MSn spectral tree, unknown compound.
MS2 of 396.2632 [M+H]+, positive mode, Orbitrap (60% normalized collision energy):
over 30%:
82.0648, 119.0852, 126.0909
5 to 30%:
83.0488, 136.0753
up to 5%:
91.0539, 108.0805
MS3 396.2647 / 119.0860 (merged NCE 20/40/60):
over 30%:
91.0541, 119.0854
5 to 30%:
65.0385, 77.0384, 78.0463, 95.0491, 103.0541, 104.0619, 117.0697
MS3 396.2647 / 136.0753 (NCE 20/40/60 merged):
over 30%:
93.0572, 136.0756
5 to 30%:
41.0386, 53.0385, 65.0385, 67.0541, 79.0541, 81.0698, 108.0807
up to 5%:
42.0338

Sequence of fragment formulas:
C24H34N3O2+, minus C15H23N3O2 gives C9H11+
C24H34N3O2+, minus C16H24N2O gives C8H10NO+
formula: C24H33N3O2
smiles: CCc1ccc(CNC(=O)CC2CCN(C(=O)c3[nH]c(C)c(C)c3C)CC2)cc1
